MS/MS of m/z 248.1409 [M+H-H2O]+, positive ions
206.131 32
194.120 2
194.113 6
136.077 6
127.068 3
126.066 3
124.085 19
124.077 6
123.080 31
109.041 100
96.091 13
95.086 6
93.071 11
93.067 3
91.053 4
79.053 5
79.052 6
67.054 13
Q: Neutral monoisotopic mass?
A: 265.1426
Q: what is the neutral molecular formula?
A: C13H19N3O3
Q: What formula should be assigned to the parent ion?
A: C13H18N3O2+
Q: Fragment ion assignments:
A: 206.131 C11H16N3O+, 123.080 C8H11O+, 109.041 C5H5N2O+
Q: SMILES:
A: Cn1cc(C(=O)NC2(CC(=O)O)CCCCC2)cn1
Q: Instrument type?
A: Bruker timsTOF Pro 2
Q: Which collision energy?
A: stepped 20/40/60 eV
Q: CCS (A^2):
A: 155.9
